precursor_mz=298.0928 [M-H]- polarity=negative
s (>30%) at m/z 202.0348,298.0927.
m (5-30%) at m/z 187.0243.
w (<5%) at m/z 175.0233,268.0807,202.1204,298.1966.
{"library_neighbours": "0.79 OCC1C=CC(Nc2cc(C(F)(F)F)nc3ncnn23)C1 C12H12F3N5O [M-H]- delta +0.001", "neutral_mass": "299.0994", "candidate_formulas": "C12H12F3N5O (+2.3 ppm), C11H16F3NO5 (+6.8 ppm), C7H19ClN7O2P (-8.6 ppm); 34 CHNOPSFCl formulas within 10 ppm", "formula": "C12H12F3N5O", "fragments": "202.0348 C6H3F3N5-, 187.0243 C6H2F3N4-", "smiles": "FC(F)(F)c1nnc2ccc(NC3C=CC(CO)C3)nn12", "instrument": "Bruker timsTOF Pro 2", "collision_energy": "20 eV", "ccs": "160.3"}
